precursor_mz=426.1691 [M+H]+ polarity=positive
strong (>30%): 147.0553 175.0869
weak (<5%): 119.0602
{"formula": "C22H24ClN5O2", "fragments": "175.0869 C10H11N2O+; 147.0553 C8H7N2O+", "smiles": "O=c1[nH]c2ccccc2n1CCCN1CCC(n2c(=O)[nH]c3cc(Cl)ccc32)CC1", "name": "domperidone", "instrument": "Orbitrap ID-X", "collision_energy": "NCE 45%"}
